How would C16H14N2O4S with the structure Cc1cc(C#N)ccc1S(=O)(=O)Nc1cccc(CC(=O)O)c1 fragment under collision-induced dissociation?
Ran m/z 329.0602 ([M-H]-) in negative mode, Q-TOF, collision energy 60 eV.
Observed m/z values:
**MINOR [0-5%]** 66.0346 80.0500 120.9987 131.0607 132.9990 [C7H3NS-] 154.0664 165.0448 181.0762 205.0780 219.0946
**INTERMEDIATE [5-30%]** 105.0574 106.0663 [C7H8N-] 130.0659 131.0372 140.0506
**DOMINANT [30-100%]** 116.0501 [C8H6N-] 132.0453 [C8H6NO-] 134.0066 [C7H4NS-] 162.0017 [C8H4NOS-]
